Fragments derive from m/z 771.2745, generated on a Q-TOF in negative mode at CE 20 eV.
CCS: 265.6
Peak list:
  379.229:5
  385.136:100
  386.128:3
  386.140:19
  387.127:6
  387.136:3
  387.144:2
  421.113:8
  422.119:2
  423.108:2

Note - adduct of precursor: [2M-H]-. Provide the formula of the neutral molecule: C19H22N4O3S.
